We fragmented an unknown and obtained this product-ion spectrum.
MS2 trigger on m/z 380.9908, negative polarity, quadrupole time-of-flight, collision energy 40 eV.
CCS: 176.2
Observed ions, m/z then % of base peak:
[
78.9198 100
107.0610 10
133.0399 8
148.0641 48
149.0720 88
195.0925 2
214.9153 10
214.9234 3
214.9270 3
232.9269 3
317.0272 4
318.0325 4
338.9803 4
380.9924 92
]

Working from [M-H]-: M = 380.9908 + 1.0073 = 381.9981 Da.
Elemental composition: C15H15BrN2O3S, -1.6 ppm, RDBE 9.
How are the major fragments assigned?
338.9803 C13H12BrN2O2S-, loss of ketene (C2H2O)
214.9153 C7H4BrOS-, loss of C8H10N2O2
149.0720 C8H9N2O-, loss of C7H5BrO2S
148.0641 C8H8N2O-, loss of C7H6BrO2S
133.0399 C7H5N2O-, loss of C8H9BrO2S
107.0610 C6H7N2-, loss of C9H7BrO3S
78.9198 Br-, loss of C15H14N2O3S; bromide
Bond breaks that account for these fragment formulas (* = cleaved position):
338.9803 *Nc1cccc(NS(=O)(=O)c2cc(Br)ccc2C)c1
149.0720 *Nc1cccc(NC(C)=O)c1
148.0641 *Nc1cccc(NC(C)=O)c1
133.0399 *Nc1cccc(NC(*)=O)c1
Thus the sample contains N-[3-(5-bromo-2-methylbenzenesulfonamido)phenyl]acetamide (C15H15BrN2O3S), drawn as c1(Br)ccc(C)c(S(=O)(=O)Nc2cccc(NC(C)=O)c2)c1.
